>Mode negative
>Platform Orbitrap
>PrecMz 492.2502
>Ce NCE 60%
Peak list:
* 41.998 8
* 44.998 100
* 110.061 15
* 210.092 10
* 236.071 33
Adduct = [M+HCOO]-
Formula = C27H33N3O3
Smiles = c1ccc(-c2ccc3c(c2)CCO3)cc1NC(=O)N1CCC(C(=O)N2CCC(C)CC2)CC1
